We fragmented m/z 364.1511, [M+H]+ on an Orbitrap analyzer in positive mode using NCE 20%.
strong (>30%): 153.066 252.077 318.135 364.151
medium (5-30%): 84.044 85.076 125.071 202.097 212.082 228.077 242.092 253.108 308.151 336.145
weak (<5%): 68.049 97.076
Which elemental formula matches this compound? C18H17N7O2
Functional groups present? amide, nitrile, benzene ring, pyrimidine
Assigned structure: Cc1cc(=O)[nH]c(-c2cccc(NC(=O)c3cn(CCCC#N)nn3)c2)n1
